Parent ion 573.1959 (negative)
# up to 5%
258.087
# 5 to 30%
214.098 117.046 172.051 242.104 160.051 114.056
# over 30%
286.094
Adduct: [2M-H]-. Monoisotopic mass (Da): 287.1018. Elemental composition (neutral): C13H13N5O3. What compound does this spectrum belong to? 1-[4-(1H-1,2,3,4-tetrazol-1-yl)benzoyl]pyrrolidine-3-carboxylic acid. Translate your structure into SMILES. C(=O)(O)C1CCN(C(=O)c2ccc(-n3cnnn3)cc2)C1. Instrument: Bruker timsTOF Pro 2. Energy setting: 20/40/60 eV combined. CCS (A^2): 225.1.
